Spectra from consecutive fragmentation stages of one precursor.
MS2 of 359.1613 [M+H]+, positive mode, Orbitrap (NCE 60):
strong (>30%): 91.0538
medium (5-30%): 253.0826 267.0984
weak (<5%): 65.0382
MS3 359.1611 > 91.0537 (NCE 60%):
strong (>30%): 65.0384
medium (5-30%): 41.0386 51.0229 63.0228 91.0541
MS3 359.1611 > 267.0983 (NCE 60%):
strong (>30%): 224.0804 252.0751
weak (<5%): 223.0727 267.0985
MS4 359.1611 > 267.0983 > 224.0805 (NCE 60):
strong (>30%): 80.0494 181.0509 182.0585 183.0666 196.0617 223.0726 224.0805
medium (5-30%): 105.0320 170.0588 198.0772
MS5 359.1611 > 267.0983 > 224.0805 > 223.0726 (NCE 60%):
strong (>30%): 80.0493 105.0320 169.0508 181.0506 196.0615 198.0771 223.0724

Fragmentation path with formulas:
C20H19N6O+ -(C13H12N6O)-> C7H7+
C20H19N6O+ -(C7H8)-> C13H11N6O+ -(C2H3O)-> C11H8N6+ -(H)-> C11H7N6+
formula	C20H18N6O
smiles	COc1ccc(Nc2nc(NCc3ccccc3)c3nccnc3n2)cc1
name	{2-[(4-methoxyphenyl)amino]pteridin-4-yl}benzylamine
